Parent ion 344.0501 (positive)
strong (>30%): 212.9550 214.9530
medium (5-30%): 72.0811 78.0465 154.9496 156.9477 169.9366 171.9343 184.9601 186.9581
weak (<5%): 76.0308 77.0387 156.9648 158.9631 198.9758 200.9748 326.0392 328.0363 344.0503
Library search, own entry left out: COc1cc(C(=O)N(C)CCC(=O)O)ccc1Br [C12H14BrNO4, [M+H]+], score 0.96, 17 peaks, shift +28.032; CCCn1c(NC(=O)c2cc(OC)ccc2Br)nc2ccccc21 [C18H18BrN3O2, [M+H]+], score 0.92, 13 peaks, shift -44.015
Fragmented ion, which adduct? [M+H]+
Theoretical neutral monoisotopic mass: 343.0419
Proposed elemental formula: C14H18BrNO4
Assign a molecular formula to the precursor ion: C14H19BrNO4+
Characteristic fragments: 77.0387 = phenyl
Functional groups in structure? carboxylic acid, amide, methoxy, benzene ring, aryl bromide
Give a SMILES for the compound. COc1cc(C(=O)N(CCC(=O)O)C(C)C)ccc1Br
Compound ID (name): 3-[1-(4-bromo-3-methoxyphenyl)-N-(propan-2-yl)formamido]propanoic acid
MS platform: Bruker timsTOF Pro 2
Collision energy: 20/40/60 eV combined
CCS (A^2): 171.7
